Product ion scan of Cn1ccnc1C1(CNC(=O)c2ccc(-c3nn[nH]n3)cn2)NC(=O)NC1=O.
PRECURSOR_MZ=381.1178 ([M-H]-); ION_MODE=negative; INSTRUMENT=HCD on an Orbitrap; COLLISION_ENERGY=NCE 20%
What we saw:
41.998:9(CNO-) 133.040:29(C7H5N2O-) 163.062:6(C7H7N4O-)
179.057:84(C7H7N4O2-) 282.099:10(C14H12N5O2-) 325.105:100
353.111:9(C15H13N8O3-) 381.115:31
